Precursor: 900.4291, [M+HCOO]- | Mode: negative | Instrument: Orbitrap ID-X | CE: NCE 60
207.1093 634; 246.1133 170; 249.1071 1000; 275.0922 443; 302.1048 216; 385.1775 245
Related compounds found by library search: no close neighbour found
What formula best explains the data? C46H52BF2N11O3
Main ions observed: 302.1048 C17H12N5O-
Proposed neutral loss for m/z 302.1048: C30H41BF2N6O4
How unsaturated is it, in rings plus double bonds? 26
Compound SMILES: Cc1cc(C)n2c1C=C1C=CC(CCC(=O)NCCN3CCN(CC=CC(=O)N4CCCC(n5nc(-c6ccc(Oc7ccccc7)cc6)c6c(N)ncnc65)C4)CC3)=[N+]1[B-]2(F)F
